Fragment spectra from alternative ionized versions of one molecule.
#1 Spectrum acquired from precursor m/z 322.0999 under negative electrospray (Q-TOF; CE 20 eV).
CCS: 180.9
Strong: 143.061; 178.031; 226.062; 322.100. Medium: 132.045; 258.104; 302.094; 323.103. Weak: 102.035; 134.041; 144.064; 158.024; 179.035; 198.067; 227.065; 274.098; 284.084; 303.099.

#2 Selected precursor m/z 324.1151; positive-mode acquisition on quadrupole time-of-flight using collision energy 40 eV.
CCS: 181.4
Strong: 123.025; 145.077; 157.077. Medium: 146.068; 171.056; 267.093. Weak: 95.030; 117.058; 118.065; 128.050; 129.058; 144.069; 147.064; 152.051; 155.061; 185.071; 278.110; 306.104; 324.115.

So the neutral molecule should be 323.1072 from 322.0999 as [M-H]-, 323.1078 from 324.1151 as [M+H]+.
- What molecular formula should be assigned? C18H14FN3O2
- Identify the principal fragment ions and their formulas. from the [M-H]- precursor, 302.094 C18H12N3O2-, 258.104 C17H12N3-, 226.062 C12H8N3O2-, 178.031 C9H5FNO2-, 143.061 C9H7N2-
- Suggested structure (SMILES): O=C(CNC(=O)c1ccccc1F)Nc1ccc2ncccc2c1
